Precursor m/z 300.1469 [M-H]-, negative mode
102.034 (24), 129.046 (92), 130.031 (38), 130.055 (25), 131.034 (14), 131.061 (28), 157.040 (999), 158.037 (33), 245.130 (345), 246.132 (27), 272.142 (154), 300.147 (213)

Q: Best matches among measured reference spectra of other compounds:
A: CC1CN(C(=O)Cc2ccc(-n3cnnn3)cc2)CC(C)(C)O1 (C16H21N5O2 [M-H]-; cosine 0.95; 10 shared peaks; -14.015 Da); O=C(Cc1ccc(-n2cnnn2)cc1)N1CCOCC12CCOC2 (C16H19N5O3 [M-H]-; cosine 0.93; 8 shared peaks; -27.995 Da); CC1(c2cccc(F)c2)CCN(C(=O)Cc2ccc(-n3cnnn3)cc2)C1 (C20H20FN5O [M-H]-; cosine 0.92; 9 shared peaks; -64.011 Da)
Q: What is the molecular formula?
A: C15H19N5O2
Q: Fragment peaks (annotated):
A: 130.031 C8H4NO-
Q: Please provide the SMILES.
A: C1COCCN(C(=O)Cc2ccc(-n3cnnn3)cc2)C1C
Q: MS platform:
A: Bruker timsTOF Pro 2
Q: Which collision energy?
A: 20 eV
Q: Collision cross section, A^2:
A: 177.2
